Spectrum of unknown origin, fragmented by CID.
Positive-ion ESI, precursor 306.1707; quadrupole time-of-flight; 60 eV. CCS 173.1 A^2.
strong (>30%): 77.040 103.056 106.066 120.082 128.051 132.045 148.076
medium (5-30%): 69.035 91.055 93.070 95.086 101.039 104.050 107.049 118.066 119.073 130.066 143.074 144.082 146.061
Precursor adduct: [M+H]+. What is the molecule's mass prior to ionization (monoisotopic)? 305.1627. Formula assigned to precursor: C17H24NO4+. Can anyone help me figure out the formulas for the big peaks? 148.076 C9H10NO+; 132.045 C8H6NO+; 128.051 C9H6N+; 106.066 C7H8N+; 77.040 C6H5+. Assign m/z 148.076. C9H10NO+. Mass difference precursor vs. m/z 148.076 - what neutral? C8H14O3. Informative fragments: 91.055 = benzyl/tropylium; 77.040 = phenyl. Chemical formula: C17H23NO4. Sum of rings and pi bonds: 7. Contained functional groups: carboxylic acid, amide, benzene ring. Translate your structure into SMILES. CC(C)C1OCCC1C(=O)Nc1cccc(CCC(=O)O)c1.
